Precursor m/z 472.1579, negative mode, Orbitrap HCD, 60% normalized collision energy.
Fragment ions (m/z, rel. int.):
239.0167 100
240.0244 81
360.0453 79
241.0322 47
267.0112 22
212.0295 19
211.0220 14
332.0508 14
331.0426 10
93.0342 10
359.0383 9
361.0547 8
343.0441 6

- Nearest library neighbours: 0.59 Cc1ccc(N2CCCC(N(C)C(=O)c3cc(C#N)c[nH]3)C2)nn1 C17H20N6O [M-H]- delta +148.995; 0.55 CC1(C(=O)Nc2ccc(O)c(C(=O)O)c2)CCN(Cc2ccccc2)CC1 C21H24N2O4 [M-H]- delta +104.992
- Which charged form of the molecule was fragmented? [M-H]-
- Enter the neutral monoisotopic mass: 473.1661
- From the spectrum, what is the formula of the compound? C28H27NO4S
- Which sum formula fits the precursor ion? C28H26NO4S-
- Based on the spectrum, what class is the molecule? Organic oxygen compounds > Organooxygen compounds > Carbonyl compounds
- SMILES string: c1(C(=O)c2ccc(OCCN3CCCCC3)cc2)c(-c2ccc(O)cc2)sc2cc(O)ccc12
- So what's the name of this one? raloxifene
